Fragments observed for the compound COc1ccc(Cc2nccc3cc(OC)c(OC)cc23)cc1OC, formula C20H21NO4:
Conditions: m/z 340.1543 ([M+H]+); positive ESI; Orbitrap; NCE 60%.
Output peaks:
Peak         m/z          Intensity    Ion
---------------------------------------------------
1            123.0440     10           C7H7O2+
2            158.0602     11           C10H8NO+
3            171.0682     71           C11H9NO+
4            172.0758     6            C11H10NO+
5            186.0552     10           C11H8NO2+
6            187.0632     13           C11H9NO2+
7            202.0866     70           C12H12NO2+
8            280.0975     17           C17H14NO3+
9            294.1130     6            C18H16NO3+
10           296.1289     14           C18H18NO3+
11           308.0921     17
12           324.1234     100          C19H18NO4+
